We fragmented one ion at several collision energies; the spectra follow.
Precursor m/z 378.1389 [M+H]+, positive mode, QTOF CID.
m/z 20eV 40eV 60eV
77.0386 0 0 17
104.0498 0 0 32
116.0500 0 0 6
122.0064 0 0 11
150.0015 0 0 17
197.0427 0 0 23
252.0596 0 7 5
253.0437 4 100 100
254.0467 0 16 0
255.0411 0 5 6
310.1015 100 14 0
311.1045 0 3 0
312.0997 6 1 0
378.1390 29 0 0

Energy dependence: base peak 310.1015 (C17H16N3OS+) at low CE -> 253.0437 (C14H9N2OS+) at high CE.
FRAGMENTS	310.1015 C17H16N3OS+; 253.0437 C14H9N2OS+; 77.0386 C6H5+
FORMULA	C20H19N5OS
SMILES	O=C(NCCCn1ccnc1)c1cn(-c2ccccc2)nc1-c1cccs1
NAME	N-[3-(1H-imidazol-1-yl)propyl]-1-phenyl-3-(thiophen-2-yl)-1H-pyrazole-4-carboxamide
